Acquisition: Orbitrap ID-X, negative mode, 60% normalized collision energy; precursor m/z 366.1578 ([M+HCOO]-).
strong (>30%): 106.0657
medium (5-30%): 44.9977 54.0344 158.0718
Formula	C18H19N5O
Fragments	158.0718 C9H8N3-, 106.0657 C7H8N-
Smiles	Cc1ccccc1NC(=O)NCc1cc(-c2ccncc2)nn1C
